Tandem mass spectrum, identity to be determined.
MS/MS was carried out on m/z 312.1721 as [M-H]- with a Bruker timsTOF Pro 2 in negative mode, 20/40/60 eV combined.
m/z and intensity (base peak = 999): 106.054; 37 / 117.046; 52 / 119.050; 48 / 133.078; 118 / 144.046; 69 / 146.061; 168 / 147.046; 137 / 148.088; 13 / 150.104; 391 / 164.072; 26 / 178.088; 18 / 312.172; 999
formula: C18H23N3O2
smiles: COc1ccccc1CCC(=O)N1CCCCC1c1ncc[nH]1
name: 1-[2-(1H-imidazol-2-yl)piperidin-1-yl]-3-(2-methoxyphenyl)propan-1-one
